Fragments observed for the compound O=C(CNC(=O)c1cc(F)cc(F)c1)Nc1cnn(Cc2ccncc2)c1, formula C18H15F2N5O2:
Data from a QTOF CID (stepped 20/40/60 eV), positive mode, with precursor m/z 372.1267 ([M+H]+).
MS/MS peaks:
Mz 372.127 Int 49
Mz 175.098 Int 60
Mz 170.042 Int 12
Mz 158.072 Int 8
Mz 141.015 Int 100
Mz 113.020 Int 27
Mz 93.057 Int 10
Mz 80.050 Int 10
CCS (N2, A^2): 199.3
